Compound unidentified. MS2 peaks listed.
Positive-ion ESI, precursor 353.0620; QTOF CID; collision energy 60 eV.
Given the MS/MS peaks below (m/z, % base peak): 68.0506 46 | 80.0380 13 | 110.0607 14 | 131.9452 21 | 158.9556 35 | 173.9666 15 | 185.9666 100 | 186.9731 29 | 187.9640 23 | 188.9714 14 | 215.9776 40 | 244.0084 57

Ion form [M+H]+; neutral M computed as 353.0620 - 1.0073 = 352.0547.
The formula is C14H17BrN4O2 (+3.5 ppm, RDBE 8).
Proposed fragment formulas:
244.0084 C8H11BrN3O+, loss of C6H7NO
215.9776 C6H7BrN3O+, loss of C8H11NO
185.9666 C5H5BrN3+, loss of C9H13NO2
158.9556 C4H4BrN2+, loss of C10H14N2O2
68.0506 C4H6N+, loss of C10H12BrN3O2
Substructure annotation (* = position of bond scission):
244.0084 *OC1CCN(c2ncncc2Br)C1
158.9556 *c1ncncc1Br
68.0506 *C1CCN(*)C1
So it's Cc1noc(C)c1COC1CCN(c2ncncc2Br)C1, which fits C14H17BrN4O2.
Some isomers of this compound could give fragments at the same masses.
